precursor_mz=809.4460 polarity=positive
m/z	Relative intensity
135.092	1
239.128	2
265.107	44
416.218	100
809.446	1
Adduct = [2M+Na]+
Formula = C21H27N7O
Groups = urea, pyridine, pyrazole
Name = 1-[3-tert-butyl-1-(pyridin-2-yl)-1H-pyrazol-5-yl]-3-(2-methyl-4,5,6,7-tetrahydro-2H-indazol-4-yl)urea
Smiles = CC(C)(C)c1cc(NC(=O)NC2CCCc3nn(C)cc32)n(-c2ccccn2)n1
Instrument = Bruker timsTOF Pro 2
Collision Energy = stepped 20/40/60 eV
Ccs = 276.8
